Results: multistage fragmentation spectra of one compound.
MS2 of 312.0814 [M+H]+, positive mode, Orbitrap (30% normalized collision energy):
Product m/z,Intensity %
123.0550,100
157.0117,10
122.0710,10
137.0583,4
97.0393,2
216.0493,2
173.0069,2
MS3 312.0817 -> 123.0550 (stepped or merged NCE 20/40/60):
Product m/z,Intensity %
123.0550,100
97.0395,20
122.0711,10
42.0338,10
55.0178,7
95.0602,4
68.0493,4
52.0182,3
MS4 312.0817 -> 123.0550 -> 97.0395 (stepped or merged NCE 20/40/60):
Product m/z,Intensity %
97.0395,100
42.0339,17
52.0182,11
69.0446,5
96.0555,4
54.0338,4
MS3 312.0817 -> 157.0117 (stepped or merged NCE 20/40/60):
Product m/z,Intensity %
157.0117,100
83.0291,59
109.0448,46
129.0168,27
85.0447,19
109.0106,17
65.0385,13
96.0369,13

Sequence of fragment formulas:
C13H15FN3O3S+ -(C7H8FNO2S)-> C6H7N2O+ -(C2H2)-> C4H5N2O+
C13H15FN3O3S+ -(C6H9N3O2)-> C7H6FOS+
What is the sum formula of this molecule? C13H14FN3O3S
Give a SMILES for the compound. Cc1cc(S(=O)(=O)NCCn2ncccc2=O)ccc1F
